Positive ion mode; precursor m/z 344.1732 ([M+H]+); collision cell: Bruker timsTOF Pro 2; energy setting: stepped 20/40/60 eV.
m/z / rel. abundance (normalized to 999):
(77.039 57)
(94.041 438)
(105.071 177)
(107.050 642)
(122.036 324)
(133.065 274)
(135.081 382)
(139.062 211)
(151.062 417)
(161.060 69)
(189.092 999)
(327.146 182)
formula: C17H21N5O3
smiles: n1ccnc(C(=O)NCC(Cc2ccc(OCC)cc2)C(N)=O)c1N
